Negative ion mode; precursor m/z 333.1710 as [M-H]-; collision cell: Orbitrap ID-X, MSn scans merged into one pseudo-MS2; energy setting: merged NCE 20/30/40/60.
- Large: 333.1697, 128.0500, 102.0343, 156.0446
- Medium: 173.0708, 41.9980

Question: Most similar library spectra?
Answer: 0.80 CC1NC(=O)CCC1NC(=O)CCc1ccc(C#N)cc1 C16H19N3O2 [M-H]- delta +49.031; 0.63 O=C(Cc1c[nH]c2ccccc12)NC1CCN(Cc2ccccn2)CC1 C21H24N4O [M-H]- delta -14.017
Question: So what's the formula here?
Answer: C20H22N4O
Question: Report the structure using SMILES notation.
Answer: N#Cc1ccc(CCC(=O)NCC2CCCN2c2ccccn2)cc1
